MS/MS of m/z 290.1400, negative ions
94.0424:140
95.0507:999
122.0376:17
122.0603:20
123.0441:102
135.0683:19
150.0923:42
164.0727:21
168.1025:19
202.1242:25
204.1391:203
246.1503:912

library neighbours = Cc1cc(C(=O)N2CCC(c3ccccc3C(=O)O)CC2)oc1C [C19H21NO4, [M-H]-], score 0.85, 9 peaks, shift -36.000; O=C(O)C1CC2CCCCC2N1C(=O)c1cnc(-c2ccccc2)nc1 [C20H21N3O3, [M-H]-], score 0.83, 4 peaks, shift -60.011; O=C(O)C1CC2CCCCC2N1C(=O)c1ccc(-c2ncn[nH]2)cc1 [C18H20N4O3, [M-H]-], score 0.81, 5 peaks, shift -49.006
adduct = [M-H]-
candidate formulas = C16H21NO4 (+0.7 ppm), C9H21N7O2S (-1.6 ppm), C11H22ClN5O2 (+3.7 ppm); 17 CHNOPSFCl formulas within 10 ppm
formula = C16H21NO4
fragments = 246.1503 C15H20NO2-; 204.1391 C13H18NO-; 123.0441 C7H7O2-; 95.0507 C6H7O-; 94.0424 C6H6O-
smiles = Cc1cc(C(=O)N2C(C(=O)O)CC3CCCCC32)oc1C
instrument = Bruker timsTOF Pro 2
collision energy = 40 eV
ccs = 176.5
